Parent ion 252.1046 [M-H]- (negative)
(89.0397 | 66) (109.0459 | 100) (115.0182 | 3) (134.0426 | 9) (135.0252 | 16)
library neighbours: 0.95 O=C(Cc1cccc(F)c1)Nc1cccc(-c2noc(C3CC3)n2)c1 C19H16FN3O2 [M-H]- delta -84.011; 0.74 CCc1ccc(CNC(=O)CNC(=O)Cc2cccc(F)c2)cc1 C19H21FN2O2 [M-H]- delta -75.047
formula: C13H16FNO3
smiles: O=C(Cc1cccc(F)c1)NC1(CO)CCOC1
instrument: Bruker timsTOF Pro 2
collision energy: 60 eV
ccs: 157.8
